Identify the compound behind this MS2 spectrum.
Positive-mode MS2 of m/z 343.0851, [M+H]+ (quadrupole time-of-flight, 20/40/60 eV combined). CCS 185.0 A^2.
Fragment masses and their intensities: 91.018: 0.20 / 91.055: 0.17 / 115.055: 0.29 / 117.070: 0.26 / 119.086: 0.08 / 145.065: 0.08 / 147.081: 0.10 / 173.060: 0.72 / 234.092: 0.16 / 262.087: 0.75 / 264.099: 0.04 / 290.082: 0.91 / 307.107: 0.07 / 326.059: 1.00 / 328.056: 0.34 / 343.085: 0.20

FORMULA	C18H15ClN2O3
NAME	N-(5-carbamoyl-2-chlorophenyl)-3,7-dimethyl-1-benzofuran-2-carboxamide
SMILES	Cc1c(C(=O)Nc2cc(C(N)=O)ccc2Cl)oc2c(C)cccc12
